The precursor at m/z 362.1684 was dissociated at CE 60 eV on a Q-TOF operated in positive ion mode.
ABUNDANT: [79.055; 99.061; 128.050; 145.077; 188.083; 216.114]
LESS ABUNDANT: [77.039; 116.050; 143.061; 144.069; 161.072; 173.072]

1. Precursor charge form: [M+H]+
2. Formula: C19H21F2N3O2
3. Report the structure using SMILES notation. CCNC(=O)c1cc(NC(=O)C2CCC(F)(F)CC2)nc2ccccc12
